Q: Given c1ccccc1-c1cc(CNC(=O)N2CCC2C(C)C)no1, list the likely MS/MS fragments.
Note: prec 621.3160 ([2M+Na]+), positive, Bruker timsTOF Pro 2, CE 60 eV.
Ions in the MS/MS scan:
strong (>30%): 322.1527 [C17H21N3NaO2+]
weak (<5%): 168.0431 [C9H7NNaO+] 177.1006 [C8H14N2NaO+]
